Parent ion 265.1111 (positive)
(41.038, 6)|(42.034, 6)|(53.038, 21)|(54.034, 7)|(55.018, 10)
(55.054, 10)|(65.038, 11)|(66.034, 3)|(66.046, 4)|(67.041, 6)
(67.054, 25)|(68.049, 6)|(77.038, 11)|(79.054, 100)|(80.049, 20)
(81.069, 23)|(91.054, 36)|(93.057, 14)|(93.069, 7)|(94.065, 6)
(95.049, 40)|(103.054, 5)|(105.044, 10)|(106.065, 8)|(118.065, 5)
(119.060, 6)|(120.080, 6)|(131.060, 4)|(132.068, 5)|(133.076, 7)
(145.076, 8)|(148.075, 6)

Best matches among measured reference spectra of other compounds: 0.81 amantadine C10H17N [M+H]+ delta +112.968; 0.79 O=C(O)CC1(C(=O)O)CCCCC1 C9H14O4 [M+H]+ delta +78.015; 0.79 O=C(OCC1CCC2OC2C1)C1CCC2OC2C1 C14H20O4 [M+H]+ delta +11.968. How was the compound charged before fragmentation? [M+H]+. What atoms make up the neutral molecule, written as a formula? C12H16N4OS. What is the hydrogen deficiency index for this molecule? 7. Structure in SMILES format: CSCc1cn(Cc2noc3c2CCCC3)nn1. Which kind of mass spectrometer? Orbitrap ID-X. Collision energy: NCE 60.
